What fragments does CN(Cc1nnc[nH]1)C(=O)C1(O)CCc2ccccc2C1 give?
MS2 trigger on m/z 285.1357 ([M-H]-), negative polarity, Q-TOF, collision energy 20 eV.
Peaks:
big peaks (above 30% of base peak)	111.0677; 186.0922; 204.1034; 285.1365
mid-size peaks (5-30%)	139.0624; 184.0769; 210.1038; 267.1253
small peaks (below 5%)	98.0361; 145.0654
